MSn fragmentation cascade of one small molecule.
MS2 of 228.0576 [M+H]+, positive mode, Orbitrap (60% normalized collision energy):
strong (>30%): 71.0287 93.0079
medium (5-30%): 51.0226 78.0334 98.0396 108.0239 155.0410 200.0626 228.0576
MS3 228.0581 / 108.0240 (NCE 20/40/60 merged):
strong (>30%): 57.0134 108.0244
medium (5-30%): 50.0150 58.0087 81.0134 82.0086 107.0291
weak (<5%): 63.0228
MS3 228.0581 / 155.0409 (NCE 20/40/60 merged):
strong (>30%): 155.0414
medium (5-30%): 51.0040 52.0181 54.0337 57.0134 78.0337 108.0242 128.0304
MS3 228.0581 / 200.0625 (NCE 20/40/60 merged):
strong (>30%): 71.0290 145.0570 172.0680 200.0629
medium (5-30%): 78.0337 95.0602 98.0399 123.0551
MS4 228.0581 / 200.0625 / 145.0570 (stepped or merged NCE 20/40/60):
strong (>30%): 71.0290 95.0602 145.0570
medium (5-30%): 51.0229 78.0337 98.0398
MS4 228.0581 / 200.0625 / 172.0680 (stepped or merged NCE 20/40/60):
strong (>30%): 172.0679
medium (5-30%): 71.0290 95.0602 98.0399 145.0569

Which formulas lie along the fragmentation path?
C9H8F2N3O2+, minus CO gives C8H8F2N3O+, minus C2HNO gives C6H7F2N2+
C9H8F2N3O2+, minus CO gives C8H8F2N3O+, minus CO gives C7H8F2N3+
- Provide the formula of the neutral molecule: C9H7F2N3O2
- Assigned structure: Cc1cc(C(F)F)n2ncc(C(=O)O)c2n1
